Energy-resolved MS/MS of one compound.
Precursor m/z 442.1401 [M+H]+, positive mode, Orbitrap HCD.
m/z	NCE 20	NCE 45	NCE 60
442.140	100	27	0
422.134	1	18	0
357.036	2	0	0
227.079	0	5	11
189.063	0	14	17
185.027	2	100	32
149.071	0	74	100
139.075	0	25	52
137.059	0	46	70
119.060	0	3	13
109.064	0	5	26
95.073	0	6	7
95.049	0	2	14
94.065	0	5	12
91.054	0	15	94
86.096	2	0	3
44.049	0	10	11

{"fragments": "422.134 C20H22F2N3O3S+, 227.079 C11H10F3N2+, 189.063 C8H8F3N2+, 185.027 C8H9O3S+, 119.060 C7H7N2+, 109.064 C7H9O+, 94.065 C6H8N+, 91.054 C7H7+", "formula": "C20H22F3N3O3S", "smiles": "COc1ccc(S(=O)(=O)N2CC3CN(c4ccc(C(F)(F)F)cn4)CC3C2)cc1C"}
